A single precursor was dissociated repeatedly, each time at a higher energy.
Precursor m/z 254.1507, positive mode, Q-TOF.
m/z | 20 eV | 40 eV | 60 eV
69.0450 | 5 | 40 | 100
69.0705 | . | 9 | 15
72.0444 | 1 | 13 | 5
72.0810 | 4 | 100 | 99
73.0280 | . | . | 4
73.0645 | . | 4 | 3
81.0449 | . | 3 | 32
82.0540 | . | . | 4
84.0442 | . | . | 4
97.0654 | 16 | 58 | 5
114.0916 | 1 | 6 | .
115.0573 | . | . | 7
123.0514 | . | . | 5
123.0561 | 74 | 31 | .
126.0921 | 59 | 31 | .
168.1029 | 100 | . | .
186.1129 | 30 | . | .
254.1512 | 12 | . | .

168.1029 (C9H14NO2+) dominates at low energy and 69.0450 (C3H5N2+) at high energy.
1. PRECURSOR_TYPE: [M+H]+
2. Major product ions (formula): 186.1129 C9H16NO3+; 168.1029 C9H14NO2+; 126.0921 C7H12NO+; 123.0561 C6H7N2O+; 97.0654 C6H9O+; 81.0449 C4H5N2+; 72.0810 C4H10N+; 72.0444 C3H6NO+
3. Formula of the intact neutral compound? C12H19N3O3
4. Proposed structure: C(CCC)(CC(=O)O)NC(=O)CCn1cccn1
5. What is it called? (3R)-3-[3-(1H-pyrazol-1-yl)propanamido]hexanoic acid
